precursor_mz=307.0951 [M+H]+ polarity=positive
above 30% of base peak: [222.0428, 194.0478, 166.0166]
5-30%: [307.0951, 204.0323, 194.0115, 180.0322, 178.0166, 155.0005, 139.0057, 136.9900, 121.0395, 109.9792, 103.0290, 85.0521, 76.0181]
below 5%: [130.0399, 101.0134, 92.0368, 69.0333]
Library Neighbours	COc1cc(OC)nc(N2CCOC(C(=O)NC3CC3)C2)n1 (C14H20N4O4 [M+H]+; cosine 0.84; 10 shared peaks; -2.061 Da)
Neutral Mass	306.0884
Candidate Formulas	C14H15ClN4O2 (-1.7 ppm), C7H14F4N6OS (-2.5 ppm), C17H16F2OS (-3.8 ppm); 36 CHNOPSFCl formulas within 5 ppm
Formula	C14H15ClN4O2
Precursor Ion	C14H16ClN4O2+
Fragments	222.0428 C10H9ClN3O+, 194.0478 C9H9ClN3+, 180.0322 C8H7ClN3+, 178.0166 C8H5ClN3+, 166.0166 C7H5ClN3+
Smiles	N#Cc1cnc(N2CCOC(C(=O)NC3CC3)C2)c(Cl)c1
Instrument	Orbitrap ID-X, MSn scans merged into one pseudo-MS2
Collision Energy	NCE 20/30/40/60 merged
